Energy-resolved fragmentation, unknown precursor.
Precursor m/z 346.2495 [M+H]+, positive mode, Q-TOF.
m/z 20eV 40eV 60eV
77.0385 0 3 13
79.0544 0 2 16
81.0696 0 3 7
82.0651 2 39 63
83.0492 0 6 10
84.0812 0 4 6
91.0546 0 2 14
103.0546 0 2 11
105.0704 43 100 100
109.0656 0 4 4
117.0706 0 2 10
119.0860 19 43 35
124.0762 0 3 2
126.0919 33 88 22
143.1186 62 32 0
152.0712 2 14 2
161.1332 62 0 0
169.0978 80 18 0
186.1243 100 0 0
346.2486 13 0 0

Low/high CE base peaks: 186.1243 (C8H16N3O2+) / 105.0704 (C8H9+).
{"formula": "C20H31N3O2", "name": "4-(carbamoylmethyl)-N-[2,2-dimethyl-1-(2-methylphenyl)propyl]piperidine-1-carboxamide", "smiles": "Cc1ccccc1C(NC(=O)N1CCC(CC(N)=O)CC1)C(C)(C)C"}
